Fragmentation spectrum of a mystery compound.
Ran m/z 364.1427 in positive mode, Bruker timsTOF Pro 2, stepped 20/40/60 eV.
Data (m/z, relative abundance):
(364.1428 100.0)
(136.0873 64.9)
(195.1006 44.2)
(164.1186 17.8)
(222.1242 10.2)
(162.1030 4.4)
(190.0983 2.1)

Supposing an [M+H]+ ion, M works out to 364.1427 - 1.0073 = 363.1354 Da.
A 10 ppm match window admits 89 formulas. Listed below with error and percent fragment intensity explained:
C13H19F2N5O5 0.0 ppm, 100%
C15H25NO7S +0.7 ppm, 100%
C18H22ClN3O3 +1.3 ppm, 100%
C17H22N3O4P +1.7 ppm, 100%
C13H19F2N5O5 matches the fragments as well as C18H22ClN3O3; still, the formula is C18H22ClN3O3 (+1.3 ppm, RDBE 9).
Given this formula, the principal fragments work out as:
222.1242 C11H16N3O2+, loss of C7H7ClO
164.1186 C9H14N3+, loss of C9H9ClO3
162.1030 C9H12N3+, loss of C9H11ClO3
136.0873 C7H10N3+, loss of C11H13ClO3
Portions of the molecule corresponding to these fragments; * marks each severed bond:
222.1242 *CCCc1nnc2n1CC(C(=O)OC)CC2
164.1186 *CCCc1nnc2n1CC(*)CC2
162.1030 *CCCc1nnc2n1CC(*)CC2
136.0873 *Cc1nnc2n1CC(*)CC2
Taken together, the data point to COC(=O)C1CCc2nnc(CCCOc3ccc(Cl)cc3C)n2C1 (C18H22ClN3O3).
Other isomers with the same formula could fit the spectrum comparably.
